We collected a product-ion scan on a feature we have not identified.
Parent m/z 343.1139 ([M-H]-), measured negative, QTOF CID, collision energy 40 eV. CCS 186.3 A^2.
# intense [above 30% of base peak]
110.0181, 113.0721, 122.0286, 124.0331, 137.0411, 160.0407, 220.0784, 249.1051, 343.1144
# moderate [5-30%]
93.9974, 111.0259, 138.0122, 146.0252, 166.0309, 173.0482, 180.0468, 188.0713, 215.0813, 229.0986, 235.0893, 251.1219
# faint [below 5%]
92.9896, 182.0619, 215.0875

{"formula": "C15H21FN2O4S", "smiles": "CCS(=O)(=O)N(C)C1CCN(C(=O)c2ccc(O)cc2F)CC1"}
